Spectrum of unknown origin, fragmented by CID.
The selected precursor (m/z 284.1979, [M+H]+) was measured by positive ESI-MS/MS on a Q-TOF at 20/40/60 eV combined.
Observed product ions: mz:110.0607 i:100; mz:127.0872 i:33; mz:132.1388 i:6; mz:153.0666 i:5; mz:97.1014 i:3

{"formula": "C14H25N3O3", "smiles": "Cc1nc(CNC(=O)NC(CCO)C(C)(C)C)oc1C"}
